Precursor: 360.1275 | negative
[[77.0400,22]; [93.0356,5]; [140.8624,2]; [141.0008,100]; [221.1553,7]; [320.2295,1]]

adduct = [M-H]-
candidate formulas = C19H23NO4S (0.0 ppm), C14H26F3NO2S2 (-2.6 ppm), C13H29Cl2N3O2S (-2.7 ppm), C16H21F2NO6 (+3.0 ppm), C15H22F2N3O3P (-5.3 ppm); 78 CHNOPSFCl formulas within 10 ppm
formula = C19H23NO4S
name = 5-[(benzenesulfonyl)methyl]-N-(2-methylcyclohexyl)furan-2-carboxamide
smiles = CC1CCCCC1NC(=O)c1ccc(CS(=O)(=O)c2ccccc2)o1
instrument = Bruker timsTOF Pro 2
collision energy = 40 eV
ccs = 191.5
